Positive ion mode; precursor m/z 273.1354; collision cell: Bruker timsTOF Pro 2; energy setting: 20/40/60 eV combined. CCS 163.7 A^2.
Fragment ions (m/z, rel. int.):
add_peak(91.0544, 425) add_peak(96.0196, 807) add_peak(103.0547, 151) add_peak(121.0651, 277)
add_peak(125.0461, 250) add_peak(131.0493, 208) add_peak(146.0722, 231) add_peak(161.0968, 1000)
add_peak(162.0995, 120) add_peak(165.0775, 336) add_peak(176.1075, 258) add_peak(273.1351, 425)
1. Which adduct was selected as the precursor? [M+H]+
2. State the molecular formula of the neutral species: C14H16N4O2
3. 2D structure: COc1ccccc1C1CCN(C(=O)c2c[nH]nn2)C1
4. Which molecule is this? 4-[3-(2-methoxyphenyl)pyrrolidine-1-carbonyl]-1H-1,2,3-triazole
